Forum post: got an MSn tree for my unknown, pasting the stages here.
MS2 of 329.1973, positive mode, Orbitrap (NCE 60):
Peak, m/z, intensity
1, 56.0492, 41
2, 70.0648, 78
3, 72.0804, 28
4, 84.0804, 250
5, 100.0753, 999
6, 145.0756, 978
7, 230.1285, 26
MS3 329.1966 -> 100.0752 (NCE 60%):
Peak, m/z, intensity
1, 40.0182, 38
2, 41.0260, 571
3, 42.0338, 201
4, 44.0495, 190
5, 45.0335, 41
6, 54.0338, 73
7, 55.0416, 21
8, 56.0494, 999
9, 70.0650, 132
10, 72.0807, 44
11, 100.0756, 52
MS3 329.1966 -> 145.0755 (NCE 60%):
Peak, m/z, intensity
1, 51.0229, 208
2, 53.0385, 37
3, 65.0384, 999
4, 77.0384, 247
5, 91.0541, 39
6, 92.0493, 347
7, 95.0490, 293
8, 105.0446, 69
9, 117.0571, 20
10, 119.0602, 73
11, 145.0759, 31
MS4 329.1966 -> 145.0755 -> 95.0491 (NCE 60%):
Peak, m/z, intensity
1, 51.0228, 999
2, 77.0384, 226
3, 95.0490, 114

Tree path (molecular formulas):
C18H25N4O2+ -(C13H15N3O)-> C5H10NO+
C18H25N4O2+ -(C9H16N2O2)-> C9H9N2+
Q: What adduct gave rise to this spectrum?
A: [M+H]+
Q: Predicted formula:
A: C18H24N4O2
Q: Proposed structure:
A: c12ccccc1nc(CN1CCOCC1)n2CC(=O)N1CCCC1
